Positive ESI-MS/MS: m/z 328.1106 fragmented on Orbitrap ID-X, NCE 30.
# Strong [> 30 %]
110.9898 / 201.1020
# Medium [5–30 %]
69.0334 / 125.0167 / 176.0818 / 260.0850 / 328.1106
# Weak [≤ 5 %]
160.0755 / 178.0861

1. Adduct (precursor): [M+H]+
2. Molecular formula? C17H17N3O2S
3. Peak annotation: 260.0850 C13H14N3OS+; 201.1020 C12H13N2O+; 176.0818 C9H10N3O+; 125.0167 C5H5N2S+; 110.9898 C5H3OS+; 69.0334 C4H5O+
4. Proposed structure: O=C(NN=C(C)c1cccc(NC(=O)C2CC2)c1)c1cccs1
